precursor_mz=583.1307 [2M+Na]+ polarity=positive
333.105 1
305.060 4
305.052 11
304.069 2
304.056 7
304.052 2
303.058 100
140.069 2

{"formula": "C13H16N2OS2", "rdbe": "7", "instrument": "Bruker timsTOF Pro 2", "collision_energy": "40 eV", "ccs": "238.5"}
